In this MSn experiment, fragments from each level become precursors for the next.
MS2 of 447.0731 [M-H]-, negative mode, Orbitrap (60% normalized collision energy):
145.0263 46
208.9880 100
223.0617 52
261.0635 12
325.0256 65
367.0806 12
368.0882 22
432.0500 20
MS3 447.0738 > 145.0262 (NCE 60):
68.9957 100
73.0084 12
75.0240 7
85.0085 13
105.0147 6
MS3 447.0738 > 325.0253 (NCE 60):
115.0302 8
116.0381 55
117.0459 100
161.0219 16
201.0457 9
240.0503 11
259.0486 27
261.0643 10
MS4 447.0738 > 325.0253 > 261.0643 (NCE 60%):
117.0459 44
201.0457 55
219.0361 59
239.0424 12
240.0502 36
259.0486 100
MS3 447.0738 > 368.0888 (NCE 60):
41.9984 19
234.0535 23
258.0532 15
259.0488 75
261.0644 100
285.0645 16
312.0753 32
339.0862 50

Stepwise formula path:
C20H14F3N4O3S- -(C13H10N4O3S)-> C7H4F3-
Provide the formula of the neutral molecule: C20H15F3N4O3S. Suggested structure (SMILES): COc1ccc2nc(-c3ccc(NS(=O)(=O)c4cccc(C(F)(F)F)c4)cc3)cn2n1.
